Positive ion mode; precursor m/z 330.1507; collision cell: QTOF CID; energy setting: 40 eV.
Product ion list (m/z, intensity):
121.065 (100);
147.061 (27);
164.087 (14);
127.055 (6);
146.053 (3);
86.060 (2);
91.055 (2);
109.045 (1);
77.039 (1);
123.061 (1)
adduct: [M+H]+
formula: C19H20FNO3
smiles: COc1ccc(CC(=O)N2CC(O)CC2c2ccc(F)cc2)cc1
name: 1-[2-(4-fluorophenyl)-4-hydroxypyrrolidin-1-yl]-2-(4-methoxyphenyl)ethan-1-one
